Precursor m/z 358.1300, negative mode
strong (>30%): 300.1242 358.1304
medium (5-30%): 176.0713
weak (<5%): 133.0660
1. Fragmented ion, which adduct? [M-H]-
2. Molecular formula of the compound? C19H21NO6
3. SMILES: Cc1cc(OCC(=O)O)ccc1NC(=O)C(C)Oc1ccc(OC)cc1
4. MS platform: Bruker timsTOF Pro 2
5. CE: 20 eV
6. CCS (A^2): 180.0
